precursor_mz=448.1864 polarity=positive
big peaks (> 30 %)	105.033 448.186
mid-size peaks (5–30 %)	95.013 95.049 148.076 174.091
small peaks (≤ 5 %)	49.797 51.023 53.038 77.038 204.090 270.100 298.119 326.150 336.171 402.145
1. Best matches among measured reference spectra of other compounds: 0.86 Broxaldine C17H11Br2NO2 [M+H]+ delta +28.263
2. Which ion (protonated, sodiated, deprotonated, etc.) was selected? [M+H]+
3. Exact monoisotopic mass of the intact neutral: 447.1794
4. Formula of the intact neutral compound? C25H25N3O5
5. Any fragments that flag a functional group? 105.033 = benzoyl, 77.038 = phenyl
6. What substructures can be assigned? ester; amide; aniline nitrogen; benzene ring; piperazine; furan
7. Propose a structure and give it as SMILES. c1cc(C(=O)OCC)cc(NC(=O)c2ccco2)c1N1CCN(C(=O)c2ccccc2)CC1
8. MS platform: Orbitrap ID-X
9. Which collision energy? stepped or merged NCE 20/45/60
